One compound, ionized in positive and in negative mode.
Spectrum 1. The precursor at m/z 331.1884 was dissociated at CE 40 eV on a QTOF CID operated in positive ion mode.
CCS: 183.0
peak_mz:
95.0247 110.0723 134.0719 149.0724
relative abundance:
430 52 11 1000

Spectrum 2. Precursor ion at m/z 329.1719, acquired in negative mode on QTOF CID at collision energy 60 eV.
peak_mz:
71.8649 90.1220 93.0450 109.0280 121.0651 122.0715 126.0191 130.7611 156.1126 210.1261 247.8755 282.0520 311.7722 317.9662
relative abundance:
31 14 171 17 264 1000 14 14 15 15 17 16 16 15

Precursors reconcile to 330.1811 from 331.1884 as [M+H]+, 330.1792 from 329.1719 as [M-H]-.
Identify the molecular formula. C16H22N6O2. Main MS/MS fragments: from the [M+H]+ precursor, 149.0724 C8H9N2O+, 110.0723 C5H8N3+, 95.0247 C4H3N2O+. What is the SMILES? COC1CC(c2nc(C)n[nH]2)N(C(=O)c2cnn(C3CCC3)c2)C1.
